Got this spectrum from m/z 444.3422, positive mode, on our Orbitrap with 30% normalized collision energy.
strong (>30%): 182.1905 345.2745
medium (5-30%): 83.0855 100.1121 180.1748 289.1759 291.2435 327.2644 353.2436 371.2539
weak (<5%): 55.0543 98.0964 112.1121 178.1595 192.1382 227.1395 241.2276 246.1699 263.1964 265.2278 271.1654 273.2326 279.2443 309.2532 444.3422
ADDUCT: [M+H]+
NEUTRAL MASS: 443.3359
PRECURSOR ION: C23H46N3O5+
FRAGMENTS: 371.2539 C19H35N2O5+, 345.2745 C18H37N2O4+, 291.2435 C18H31N2O+, 182.1905 C12H24N+, 180.1748 C12H22N+
FORMULA: C23H45N3O5
RDBE: 3
SMILES: CC(C)(C)NC(=O)N(CCCCCCN1CC(O)C(O)C(O)C1CO)C1CCCCC1
